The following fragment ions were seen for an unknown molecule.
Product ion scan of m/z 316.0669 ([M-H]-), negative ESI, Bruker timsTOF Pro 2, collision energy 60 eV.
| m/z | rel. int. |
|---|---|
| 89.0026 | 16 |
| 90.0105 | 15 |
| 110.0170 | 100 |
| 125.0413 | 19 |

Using [M-H]-, the arithmetic 316.0669 + 1.0073 gives 317.0742 Da for M.
Of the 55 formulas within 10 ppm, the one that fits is C13H16FNO5S (+2.7 ppm, RDBE 6).
Interpretation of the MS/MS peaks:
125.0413 C7H6FO-, loss of C6H9NO4S
110.0170 C6H3FO-, loss of C7H12NO4S
90.0105 C6H2O-, loss of C7H13FNO4S
89.0026 C6HO-, loss of C7H14FNO4S
Output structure COc1cc(S(=O)(=O)N2CCCCC2C(=O)O)ccc1F, formula C13H16FNO5S.
